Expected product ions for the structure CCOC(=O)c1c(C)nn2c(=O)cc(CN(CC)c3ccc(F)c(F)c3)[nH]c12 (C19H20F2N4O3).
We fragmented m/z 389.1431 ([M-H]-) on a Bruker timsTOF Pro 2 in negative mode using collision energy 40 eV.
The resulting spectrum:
161.059	31
189.055	11
205.050	21
233.081	100
317.122	13	C16H15F2N4O-
331.066	8	C15H9F2N4O3-
361.112	12	C17H15F2N4O3-
389.145	25	C19H19F2N4O3-
